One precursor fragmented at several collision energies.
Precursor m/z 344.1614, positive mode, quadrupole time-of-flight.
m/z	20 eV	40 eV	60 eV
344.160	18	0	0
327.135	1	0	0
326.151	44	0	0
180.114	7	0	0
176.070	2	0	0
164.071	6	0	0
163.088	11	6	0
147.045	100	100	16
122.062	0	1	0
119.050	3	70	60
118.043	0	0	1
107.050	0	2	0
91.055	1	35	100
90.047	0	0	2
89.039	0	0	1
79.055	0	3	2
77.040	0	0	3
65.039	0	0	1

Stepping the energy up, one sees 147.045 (C9H7O2+) lose its lead to 91.055 (C7H7+).
Which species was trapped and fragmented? [M+H]+
Assigned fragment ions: 326.151 C18H20N3O3+, 163.088 C9H11N2O+, 147.045 C9H7O2+, 119.050 C8H7O+, 91.055 C7H7+
Chemical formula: C18H21N3O4
Proposed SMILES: Cc1noc(C2CC(O)C(CNC(=O)c3ccc4c(c3)COC4)C2)n1
